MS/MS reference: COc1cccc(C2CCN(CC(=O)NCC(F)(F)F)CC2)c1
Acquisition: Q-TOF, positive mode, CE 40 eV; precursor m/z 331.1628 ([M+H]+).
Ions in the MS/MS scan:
{"mz": 70.066, "int": 180}, {"mz": 91.055, "int": 34}, {"mz": 119.049, "int": 24}, {"mz": 121.066, "int": 41}, {"mz": 133.065, "int": 132}, {"mz": 146.074, "int": 28}, {"mz": 161.097, "int": 246}, {"mz": 204.138, "int": 999}
